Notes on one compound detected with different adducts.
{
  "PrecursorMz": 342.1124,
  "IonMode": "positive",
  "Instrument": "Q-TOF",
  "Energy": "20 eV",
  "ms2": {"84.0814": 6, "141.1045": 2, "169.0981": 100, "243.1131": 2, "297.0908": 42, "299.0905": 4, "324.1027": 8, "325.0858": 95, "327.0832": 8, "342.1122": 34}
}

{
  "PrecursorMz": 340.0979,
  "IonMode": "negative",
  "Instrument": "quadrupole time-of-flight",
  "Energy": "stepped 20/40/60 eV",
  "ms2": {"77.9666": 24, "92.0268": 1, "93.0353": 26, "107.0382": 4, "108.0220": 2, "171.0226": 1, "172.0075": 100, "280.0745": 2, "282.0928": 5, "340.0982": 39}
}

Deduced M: 341.1051 from 342.1124 as [M+H]+, 341.1052 from 340.0979 as [M-H]-.
1. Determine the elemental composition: C14H19N3O5S
2. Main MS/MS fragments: from the [M+H]+ precursor, 325.0858 C14H17N2O5S+, 324.1027 C14H18N3O4S+, 297.0908 C13H17N2O4S+, 169.0981 C8H13N2O2+, 84.0814 C5H10N+
3. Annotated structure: NS(=O)(=O)c1ccc(OCC(=O)NC2CCCCNC2=O)cc1
4. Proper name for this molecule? N-(2-oxoazepan-3-yl)-2-(4-sulfamoylphenoxy)acetamide
